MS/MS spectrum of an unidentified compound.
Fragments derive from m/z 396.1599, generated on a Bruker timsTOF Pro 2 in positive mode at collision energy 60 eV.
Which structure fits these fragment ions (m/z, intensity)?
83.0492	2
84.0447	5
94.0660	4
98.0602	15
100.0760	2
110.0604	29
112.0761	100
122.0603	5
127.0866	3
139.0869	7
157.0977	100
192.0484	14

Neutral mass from [M+H]+: 396.1599 - 1.0073 = 395.1526 Da.
Elemental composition C18H25N3O5S (+2.9 ppm, RDBE 8), picked from 113 formulas within 10 ppm.
Identify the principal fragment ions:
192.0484 C10H10NOS+, loss of C8H16N2O4
157.0977 C7H13N2O2+, loss of C11H13NO3S
112.0761 C6H10NO+, loss of C12H16N2O4S
110.0604 C6H8NO+, loss of C12H18N2O4S
98.0602 C5H8NO+, loss of C13H18N2O4S
Annotated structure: methyl 2-[2-(4-carbamoyl-4-hydroxypiperidin-1-yl)acetamido]-4,5,6,7-tetrahydro-1-benzothiophene-3-carboxylate (C18H25N3O5S), C1CCCc2sc(NC(=O)CN3CCC(O)(C(N)=O)CC3)c(C(=O)OC)c21
